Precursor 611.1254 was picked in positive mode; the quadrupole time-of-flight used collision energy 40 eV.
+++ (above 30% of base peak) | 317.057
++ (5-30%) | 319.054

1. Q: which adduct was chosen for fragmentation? [2M+Na]+
2. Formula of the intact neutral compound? C13H14N2O4S
